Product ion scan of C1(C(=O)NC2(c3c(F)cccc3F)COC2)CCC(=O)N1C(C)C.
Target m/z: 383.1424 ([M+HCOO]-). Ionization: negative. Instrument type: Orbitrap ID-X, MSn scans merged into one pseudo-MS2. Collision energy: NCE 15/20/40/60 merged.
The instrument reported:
intense (over 30%)	106.017 [C5H2N2O-] 137.041 [C8H6FO-] 165.035 202.067 [C12H9FNO-] 287.120 [C16H16FN2O2-] 317.130 [C17H18FN2O3-]
moderate (5 to 30%)	117.035 149.072 [C8H9N2O-]
